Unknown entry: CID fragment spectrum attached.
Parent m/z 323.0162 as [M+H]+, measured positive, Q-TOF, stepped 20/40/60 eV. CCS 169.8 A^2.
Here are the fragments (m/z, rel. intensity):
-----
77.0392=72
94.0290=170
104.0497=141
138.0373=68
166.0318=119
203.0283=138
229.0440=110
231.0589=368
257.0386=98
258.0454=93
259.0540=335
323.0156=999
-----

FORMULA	C13H10N2O4S2
SMILES	c12sc3nc(-c4ccco4)[nH]c(=O)c3c1CCS(=O)(=O)C2
